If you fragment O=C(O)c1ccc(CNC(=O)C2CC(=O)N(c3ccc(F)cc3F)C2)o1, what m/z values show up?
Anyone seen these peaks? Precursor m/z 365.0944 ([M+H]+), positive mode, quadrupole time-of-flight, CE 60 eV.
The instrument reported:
196.0571: 41 = C10H8F2NO+, 168.0620: 36 = C9H8F2N+, 142.0470: 999 = C7H6F2N+, 140.0311: 118 = C7H4F2N+, 125.0238: 374 = C6H5O3+, 122.0405: 52 = C7H5FN+, 115.0355: 43 = C6H5F2+, 114.0278: 58 = C6H4F2+, 97.0289: 192 = C5H5O2+, 96.0448: 50 = C5H6NO+, 95.0299: 216, 79.0183: 240 = C5H3O+
Ion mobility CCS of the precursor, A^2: 173.2
